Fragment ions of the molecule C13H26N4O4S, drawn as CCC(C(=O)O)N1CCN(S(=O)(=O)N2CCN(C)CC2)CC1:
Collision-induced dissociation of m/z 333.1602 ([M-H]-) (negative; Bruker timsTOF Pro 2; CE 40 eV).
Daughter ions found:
M/Z|abundance|label
91.9812|256|CH2NO2S-
153.1027|442|C8H13N2O-
155.0820|188|C7H11N2O2-
163.0548|86|C5H11N2O2S-
178.0649|172|C5H12N3O2S-
191.0854|112|C7H15N2O2S-
233.0609|130|C8H13N2O4S-
289.1717|1000|C12H25N4O2S-
